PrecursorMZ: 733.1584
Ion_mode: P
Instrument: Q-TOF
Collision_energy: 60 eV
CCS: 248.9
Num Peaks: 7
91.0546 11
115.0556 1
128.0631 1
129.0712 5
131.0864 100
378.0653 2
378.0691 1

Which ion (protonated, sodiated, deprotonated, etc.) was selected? [2M+Na]+. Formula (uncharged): C17H16F3NO2S. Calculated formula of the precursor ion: C34H32F6N2NaO4S2+. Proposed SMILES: O=S(=O)(NC(c1ccccc1)C1CC1)c1ccccc1C(F)(F)F.
